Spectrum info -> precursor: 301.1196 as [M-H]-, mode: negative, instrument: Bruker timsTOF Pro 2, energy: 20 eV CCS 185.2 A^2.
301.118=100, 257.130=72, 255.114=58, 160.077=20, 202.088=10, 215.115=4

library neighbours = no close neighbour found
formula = C16H18N2O4
precursor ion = C16H17N2O4-
fragments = 257.130 C15H17N2O2-, 255.114 C15H15N2O2-, 202.088 C12H12NO2-, 160.077 C10H10NO-
groups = carboxylic acid; amide; benzene ring
smiles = C1CC1N(CC(=O)O)C(=O)c1ccc2c(c1)CCN2C(C)=O
